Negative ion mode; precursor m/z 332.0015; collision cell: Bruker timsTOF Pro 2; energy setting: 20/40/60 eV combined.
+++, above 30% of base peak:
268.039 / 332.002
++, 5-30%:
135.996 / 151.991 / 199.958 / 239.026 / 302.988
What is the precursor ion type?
[M-H]-
Chemical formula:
C13H8ClN5O2S
Structure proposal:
N#Cc1ccc(S(=O)(=O)Nc2ccc3[nH]nnc3c2)cc1Cl
